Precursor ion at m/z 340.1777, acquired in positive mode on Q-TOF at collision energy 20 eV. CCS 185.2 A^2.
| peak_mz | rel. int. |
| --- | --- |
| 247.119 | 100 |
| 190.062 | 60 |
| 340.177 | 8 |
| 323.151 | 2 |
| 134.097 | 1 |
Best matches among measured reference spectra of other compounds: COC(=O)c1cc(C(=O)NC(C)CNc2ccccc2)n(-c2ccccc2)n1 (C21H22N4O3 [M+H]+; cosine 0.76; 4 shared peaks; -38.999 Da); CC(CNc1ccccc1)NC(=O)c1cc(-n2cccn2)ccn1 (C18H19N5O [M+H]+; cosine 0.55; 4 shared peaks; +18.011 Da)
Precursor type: [M+H]+
Neutral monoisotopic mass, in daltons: 339.1695
Neutral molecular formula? C18H21N5O2
Product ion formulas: 247.119 C12H15N4O2+, 190.062 C9H8N3O2+
From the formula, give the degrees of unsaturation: 11
Functional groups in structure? amide; methoxy; aniline nitrogen; benzene ring; pyridine; pyrazole
Structure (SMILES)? COc1c(C(=O)NC(C)CNc2ccccc2)cnc2c1cnn2C
